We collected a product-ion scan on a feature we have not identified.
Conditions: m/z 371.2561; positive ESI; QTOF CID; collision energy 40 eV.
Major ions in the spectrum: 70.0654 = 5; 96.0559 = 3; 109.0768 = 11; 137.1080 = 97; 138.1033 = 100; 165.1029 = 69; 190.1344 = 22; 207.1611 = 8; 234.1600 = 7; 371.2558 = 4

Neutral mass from [M+H]+: 371.2561 - 1.0073 = 370.2488 Da.
Accurate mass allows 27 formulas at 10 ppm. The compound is C20H30N6O (+1.9 ppm, 9 rings plus double bonds).
Main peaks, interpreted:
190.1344 C11H16N3+, loss of C9H15N3O
165.1029 C9H13N2O+, loss of C11H18N4
138.1033 C7H12N3+, loss of C13H19N3O
137.1080 C8H13N2+, loss of C12H18N4O
109.0768 C6H9N2+, loss of C14H22N4O
Give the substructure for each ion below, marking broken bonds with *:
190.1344 *CCCC(*)c1nnc2n1CCCCC2
165.1029 *C(=O)Cc1c(C)nn(CC)c1C
138.1033 *c1nnc2n1CCCCC2
137.1080 *Cc1c(C)nn(CC)c1C
Verdict: n1(CC)nc(C)c(CC(=O)N2CCCC2c2nnc3n2CCCCC3)c1C (formula C20H30N6O).
